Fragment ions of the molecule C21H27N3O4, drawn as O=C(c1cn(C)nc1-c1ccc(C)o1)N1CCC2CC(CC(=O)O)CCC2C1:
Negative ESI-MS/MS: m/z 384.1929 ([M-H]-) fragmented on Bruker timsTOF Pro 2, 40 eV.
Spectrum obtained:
146.049: 29 (C8H6N2O-)
161.072: 66 (C9H9N2O-)
162.064: 4
189.065: 8 (C10H9N2O2-)
233.166: 98
325.182: 8
340.203: 14 (C20H26N3O2-)
384.193: 100 (C21H26N3O4-)
